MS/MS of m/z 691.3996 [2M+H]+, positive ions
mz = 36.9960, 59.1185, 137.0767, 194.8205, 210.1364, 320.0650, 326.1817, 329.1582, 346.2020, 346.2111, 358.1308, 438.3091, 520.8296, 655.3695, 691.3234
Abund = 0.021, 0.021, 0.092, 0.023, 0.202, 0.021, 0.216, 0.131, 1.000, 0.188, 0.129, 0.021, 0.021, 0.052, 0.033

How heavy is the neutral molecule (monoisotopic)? 345.1965
Neutral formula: C18H24FN5O
Predicted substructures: urea, benzene ring, piperidine, aryl fluoride
Translate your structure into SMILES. Cc1ccc(C(C)NC(=O)N2CCC(c3nncn3C)CC2)cc1F
Instrument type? Bruker timsTOF Pro 2
Which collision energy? stepped 20/40/60 eV
Collision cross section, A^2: 240.6
